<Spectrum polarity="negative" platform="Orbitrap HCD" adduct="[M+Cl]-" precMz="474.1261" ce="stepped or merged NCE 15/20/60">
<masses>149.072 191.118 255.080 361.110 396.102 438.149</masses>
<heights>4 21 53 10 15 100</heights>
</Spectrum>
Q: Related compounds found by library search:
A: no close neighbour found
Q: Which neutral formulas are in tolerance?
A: C23H25N3O4S (+0.3 ppm), C16H31ClN5O3PS (-1.5 ppm), C11H25F4N9OS2 (+1.7 ppm), C17H28Cl2F5N3 (-3.1 ppm); 98 CHNOPSFCl formulas within 5 ppm
Q: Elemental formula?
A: C23H25N3O4S
Q: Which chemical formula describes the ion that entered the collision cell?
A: C23H25ClN3O4S-
Q: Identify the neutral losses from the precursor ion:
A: ClH (hydrogen chloride) to 438.149
Q: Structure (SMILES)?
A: CC(C)N1CCCn2cc(S(=O)(=O)Nc3ccc(Oc4ccccc4)cc3)cc2C1=O
Q: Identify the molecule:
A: 1-OXO-N-(4-PHENOXYPHENYL)-2-(PROPAN-2-YL)-1H,2H,3H,4H,5H-PYRROLO[1,2-A][1,4]DIAZEPINE-8-SULFONAMIDE
